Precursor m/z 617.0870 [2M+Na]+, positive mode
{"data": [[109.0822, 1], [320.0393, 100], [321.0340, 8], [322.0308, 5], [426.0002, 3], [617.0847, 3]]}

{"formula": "C13H15NO3S2", "rdbe": "7", "instrument": "Bruker timsTOF Pro 2", "collision_energy": "20 eV", "ccs": "219.3"}
